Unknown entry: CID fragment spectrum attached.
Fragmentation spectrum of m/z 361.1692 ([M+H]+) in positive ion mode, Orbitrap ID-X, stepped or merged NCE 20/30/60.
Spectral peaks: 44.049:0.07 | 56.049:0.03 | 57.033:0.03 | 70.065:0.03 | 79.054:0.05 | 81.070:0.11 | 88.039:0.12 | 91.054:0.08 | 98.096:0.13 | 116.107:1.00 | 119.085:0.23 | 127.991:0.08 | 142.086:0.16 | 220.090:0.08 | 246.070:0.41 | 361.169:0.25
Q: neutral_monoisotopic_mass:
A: 360.1620
Q: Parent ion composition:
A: C18H25N4O2S+
Q: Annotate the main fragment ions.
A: 246.070 C12H12N3OS+, 142.086 C7H12NO2+, 119.085 C9H11+, 116.107 C6H14NO+, 98.096 C6H12N+
Q: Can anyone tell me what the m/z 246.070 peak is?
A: C12H12N3OS+
Q: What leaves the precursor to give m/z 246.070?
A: C6H13NO
Q: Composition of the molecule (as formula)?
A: C18H24N4O2S
Q: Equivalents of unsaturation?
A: 9
Q: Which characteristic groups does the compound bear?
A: alcohol, urea, benzene ring, piperidine
Q: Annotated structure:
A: C1CCN(C(=O)Nc2nnc(C(C)(C)c3ccccc3)s2)CC1CO
